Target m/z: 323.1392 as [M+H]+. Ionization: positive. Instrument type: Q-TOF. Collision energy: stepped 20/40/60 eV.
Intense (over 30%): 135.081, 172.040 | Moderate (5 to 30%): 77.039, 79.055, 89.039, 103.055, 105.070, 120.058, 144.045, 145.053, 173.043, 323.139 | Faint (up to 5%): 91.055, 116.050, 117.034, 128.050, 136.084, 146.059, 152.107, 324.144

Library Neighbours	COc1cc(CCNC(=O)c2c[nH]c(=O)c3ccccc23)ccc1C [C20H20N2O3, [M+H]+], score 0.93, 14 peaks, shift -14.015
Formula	C19H18N2O3
Fragments	172.040 C10H6NO2+; 144.045 C9H6NO+; 135.081 C9H11O+; 105.070 C8H9+; 89.039 C7H5+
Smiles	COc1ccc(CCNC(=O)c2c[nH]c(=O)c3ccccc23)cc1
